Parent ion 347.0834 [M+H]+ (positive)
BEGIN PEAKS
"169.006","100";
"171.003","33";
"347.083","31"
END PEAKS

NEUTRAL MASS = 346.0754
CANDIDATE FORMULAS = C14H16ClF5O2 (+0.7 ppm), C9H16F2N4O6S (+0.8 ppm), C14H19ClN2O4S (+2.1 ppm), C9H19FN4O5S2 (-5.7 ppm); 118 CHNOPSFCl formulas within 10 ppm
FORMULA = C14H19ClN2O4S
SMILES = COc1cc(Cl)ccc1C(=O)N1CCCC(CS(N)(=O)=O)C1
INSTRUMENT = Bruker timsTOF Pro 2
COLLISION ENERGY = 20 eV
CCS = 173.4
